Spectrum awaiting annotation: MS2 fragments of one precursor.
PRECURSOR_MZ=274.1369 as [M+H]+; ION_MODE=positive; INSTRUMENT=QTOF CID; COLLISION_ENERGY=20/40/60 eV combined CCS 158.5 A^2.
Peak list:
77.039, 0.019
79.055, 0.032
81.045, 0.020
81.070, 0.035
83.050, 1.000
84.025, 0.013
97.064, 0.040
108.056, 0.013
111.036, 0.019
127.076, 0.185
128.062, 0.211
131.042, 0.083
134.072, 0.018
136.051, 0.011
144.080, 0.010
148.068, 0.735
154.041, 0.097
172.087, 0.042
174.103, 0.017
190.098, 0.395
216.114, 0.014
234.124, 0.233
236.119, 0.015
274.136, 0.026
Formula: C12H17F2N3O2
Smiles: FC(F)c1n[nH]c(C)c1NC(=O)CC1CCOCC1
Name: N-[3-(difluoromethyl)-5-methyl-1H-pyrazol-4-yl]-2-(oxan-4-yl)acetamide
